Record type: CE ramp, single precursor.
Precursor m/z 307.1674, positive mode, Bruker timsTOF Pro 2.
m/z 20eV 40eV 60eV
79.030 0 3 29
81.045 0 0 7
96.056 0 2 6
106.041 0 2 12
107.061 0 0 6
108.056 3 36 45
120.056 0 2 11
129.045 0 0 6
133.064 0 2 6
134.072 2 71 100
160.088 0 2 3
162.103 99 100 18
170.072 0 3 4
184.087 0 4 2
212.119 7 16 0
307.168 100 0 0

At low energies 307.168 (C17H19N6+) dominates the spectrum; 134.072 (C7H8N3+) does so at high energies.
- which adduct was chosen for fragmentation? [M+H]+
- Can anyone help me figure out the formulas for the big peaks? 212.119 C13H14N3+; 162.103 C9H12N3+; 134.072 C7H8N3+; 120.056 C6H6N3+; 108.056 C5H6N3+; 106.041 C5H4N3+; 79.030 C4H3N2+
- Formula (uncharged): C17H18N6
- Structure, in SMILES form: c1cnc(N2CCCC(Nc3cnc4ccccc4n3)C2)nc1
- Record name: N-[1-(pyrimidin-2-yl)piperidin-3-yl]quinoxalin-2-amine
